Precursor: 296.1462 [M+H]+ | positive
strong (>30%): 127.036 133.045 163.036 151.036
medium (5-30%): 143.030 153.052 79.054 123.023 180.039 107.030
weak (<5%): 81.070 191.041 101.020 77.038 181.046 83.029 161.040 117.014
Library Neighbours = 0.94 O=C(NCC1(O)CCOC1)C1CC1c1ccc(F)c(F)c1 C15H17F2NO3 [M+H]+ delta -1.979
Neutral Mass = 295.1384
Formula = C16H19F2NO2
Fragments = 180.039 C10H6F2O+, 163.036 C10H5F2+, 153.052 C9H7F2+, 151.036 C9H5F2+, 143.030 C10H4F+, 133.045 C9H6F+, 127.036 C7H5F2+, 79.054 C6H7+
Smiles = C(=O)(NCCC1CCCO1)C1CC1c1ccc(F)cc1F
Name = 2-(2,4-difluorophenyl)-N-[2-(oxolan-2-yl)ethyl]cyclopropane-1-carboxamide
Instrument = Bruker timsTOF Pro 2
Collision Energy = 60 eV
Ccs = 169.4
